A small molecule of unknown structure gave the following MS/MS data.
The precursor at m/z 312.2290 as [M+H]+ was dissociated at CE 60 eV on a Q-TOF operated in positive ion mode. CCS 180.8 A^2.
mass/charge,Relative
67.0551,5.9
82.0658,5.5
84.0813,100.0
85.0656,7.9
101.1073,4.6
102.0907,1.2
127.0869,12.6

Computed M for [M+H]+: 312.2290 - 1.0073 = 311.2217
The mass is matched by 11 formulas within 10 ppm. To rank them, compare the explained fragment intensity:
C16H29N3O3 +2.7 ppm, 100%
C14H26FN7 -5.3 ppm, 94%
C9H29N9OS +0.5 ppm, 83%
C16H29N3O3 explains m/z 85.0656 as C5H9O+, a fragment for which C14H26FN7 has no subformula.
Most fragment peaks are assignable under C16H29N3O3, so it is kept (+2.7 ppm, RDBE 4).
Consistent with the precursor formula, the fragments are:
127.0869 C6H11N2O+, loss of C10H19NO2
101.1073 C5H13N2+, loss of C11H17NO3
85.0656 C5H9O+, loss of C11H21N3O2
84.0813 C5H10N+, loss of C11H20N2O3; tetrahydropyridinium (piperidine type)
82.0658 C5H8N+, loss of C11H22N2O3
67.0551 C5H7+, loss of C11H23N3O3
Structural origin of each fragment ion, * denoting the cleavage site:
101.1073 *NC1CCN(*)CC1
84.0813 *C1CCN(*)CC1
82.0658 *C1CCN(*)CC1
This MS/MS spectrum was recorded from CC(C)CC(=O)N1CCC(NC(=O)NC2CCOCC2)CC1, which has the formula C16H29N3O3.
